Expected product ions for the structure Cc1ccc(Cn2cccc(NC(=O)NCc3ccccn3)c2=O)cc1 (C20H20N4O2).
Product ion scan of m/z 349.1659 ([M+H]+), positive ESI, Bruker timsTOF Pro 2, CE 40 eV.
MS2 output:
79.055=0.038(C6H7+) 92.050=0.230(C6H6N+) 103.055=0.025(C8H7+) 105.071=1.000(C8H9+) 109.077=0.288(C6H9N2+) 135.056=0.054(C7H7N2O+) 141.102=0.029 180.082=0.135(C13H10N+) 206.098=0.029
CCS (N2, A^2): 178.5
